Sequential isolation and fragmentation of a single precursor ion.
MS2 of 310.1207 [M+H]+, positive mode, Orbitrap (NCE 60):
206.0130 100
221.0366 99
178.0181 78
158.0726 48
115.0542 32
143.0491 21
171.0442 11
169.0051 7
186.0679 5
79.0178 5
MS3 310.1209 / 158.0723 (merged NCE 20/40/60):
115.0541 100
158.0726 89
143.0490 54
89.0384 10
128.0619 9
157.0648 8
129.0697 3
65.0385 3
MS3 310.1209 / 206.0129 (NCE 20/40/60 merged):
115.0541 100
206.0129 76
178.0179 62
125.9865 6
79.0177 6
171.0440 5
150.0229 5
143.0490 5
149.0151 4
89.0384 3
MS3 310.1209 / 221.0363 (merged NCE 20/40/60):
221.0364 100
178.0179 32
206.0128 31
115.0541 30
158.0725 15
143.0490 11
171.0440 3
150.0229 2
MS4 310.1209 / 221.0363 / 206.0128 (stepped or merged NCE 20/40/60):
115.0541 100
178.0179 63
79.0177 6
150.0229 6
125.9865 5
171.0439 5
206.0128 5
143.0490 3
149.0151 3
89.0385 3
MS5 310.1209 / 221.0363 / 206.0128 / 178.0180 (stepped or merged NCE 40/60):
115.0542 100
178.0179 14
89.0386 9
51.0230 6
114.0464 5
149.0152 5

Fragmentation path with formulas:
C16H21ClNO3+, minus C5H14NO gives C11H7ClO2+
C16H21ClNO3+, minus C4H11NO gives C12H10ClO2+, minus CH3 gives C11H7ClO2+, minus CO gives C10H7ClO+
Q: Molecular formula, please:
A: C16H20ClNO3
Q: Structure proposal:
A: CCC(CO)NCc1ccc(-c2ccc(OC)c(Cl)c2)o1
